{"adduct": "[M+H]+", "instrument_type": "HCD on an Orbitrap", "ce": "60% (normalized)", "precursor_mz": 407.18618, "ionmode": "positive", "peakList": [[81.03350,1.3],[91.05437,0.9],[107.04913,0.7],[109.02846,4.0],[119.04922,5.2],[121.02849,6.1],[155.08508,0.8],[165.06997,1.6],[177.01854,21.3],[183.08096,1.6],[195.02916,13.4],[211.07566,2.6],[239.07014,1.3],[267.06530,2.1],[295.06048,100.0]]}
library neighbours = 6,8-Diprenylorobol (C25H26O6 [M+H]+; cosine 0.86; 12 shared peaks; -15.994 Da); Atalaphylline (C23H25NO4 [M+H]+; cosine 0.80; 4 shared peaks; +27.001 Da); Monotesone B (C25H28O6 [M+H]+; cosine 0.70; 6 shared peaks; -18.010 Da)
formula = C25H26O5
class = Isoflavonoids / Isoflavans
name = 6,8-diprenylgenistein
smiles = CC(C)=CCc1c(O)c(CC=C(C)C)c2occ(-c3ccc(O)cc3)c(=O)c2c1O
reported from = Millettia pachycarpa, Glycyrrhiza uralensis, Glycyrrhiza inflata, Euchresta horsfieldii and 6 more
